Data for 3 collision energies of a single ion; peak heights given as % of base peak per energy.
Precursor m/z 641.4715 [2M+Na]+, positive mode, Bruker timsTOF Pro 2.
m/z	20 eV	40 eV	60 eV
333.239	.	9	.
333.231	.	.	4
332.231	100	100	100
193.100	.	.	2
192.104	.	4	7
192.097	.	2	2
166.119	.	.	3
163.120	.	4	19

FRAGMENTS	332.231 C17H31N3NaO2+, 163.120 C8H16N2Na+
FORMULA	C17H31N3O2
SMILES	COCCC1(CNC(=O)NC2CCN(C3CC3)CC2)CCC1
NAME	1-(1-cyclopropylpiperidin-4-yl)-3-{[1-(2-methoxyethyl)cyclobutyl]methyl}urea
